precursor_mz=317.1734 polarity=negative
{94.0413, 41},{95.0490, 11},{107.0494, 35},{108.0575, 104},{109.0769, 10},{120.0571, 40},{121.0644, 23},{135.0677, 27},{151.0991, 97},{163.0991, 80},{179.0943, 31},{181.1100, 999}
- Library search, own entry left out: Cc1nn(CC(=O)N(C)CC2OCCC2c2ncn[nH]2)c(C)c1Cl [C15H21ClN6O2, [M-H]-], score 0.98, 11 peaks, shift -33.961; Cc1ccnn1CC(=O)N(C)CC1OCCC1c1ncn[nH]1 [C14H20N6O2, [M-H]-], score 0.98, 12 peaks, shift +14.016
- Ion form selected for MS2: [M-H]-
- Anyone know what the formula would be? C15H22N6O2
- Neutral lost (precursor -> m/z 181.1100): C7H8N2O
- Compound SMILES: CN(CC1OCCC1c1ncn[nH]1)C(=O)Cn1nc(C)cc1C
- Instrument: Bruker timsTOF Pro 2
- Energy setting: 40 eV
- CCS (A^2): 178.5
